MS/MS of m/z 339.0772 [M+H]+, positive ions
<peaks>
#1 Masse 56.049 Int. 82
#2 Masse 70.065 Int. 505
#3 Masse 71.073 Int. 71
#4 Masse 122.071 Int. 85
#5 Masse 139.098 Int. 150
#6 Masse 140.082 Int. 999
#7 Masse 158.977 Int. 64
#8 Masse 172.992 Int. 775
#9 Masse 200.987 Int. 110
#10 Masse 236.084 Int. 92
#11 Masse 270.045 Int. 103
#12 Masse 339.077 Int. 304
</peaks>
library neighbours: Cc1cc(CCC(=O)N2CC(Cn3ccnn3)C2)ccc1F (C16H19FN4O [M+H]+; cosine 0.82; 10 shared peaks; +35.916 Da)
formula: C15H16Cl2N4O
fragments: 270.045 C13H14Cl2NO+, 236.084 C13H15ClNO+, 200.987 C9H7Cl2O+, 172.992 C8H7Cl2+, 139.098 C6H11N4+, 122.071 C6H8N3+, 70.065 C4H8N+, 56.049 C3H6N+
groups: amide; benzene ring; aryl chloride
smiles: C(=O)(CCc1c(Cl)cccc1Cl)N1CC(Cn2ccnn2)C1
instrument: Orbitrap ID-X
collision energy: NCE 30%
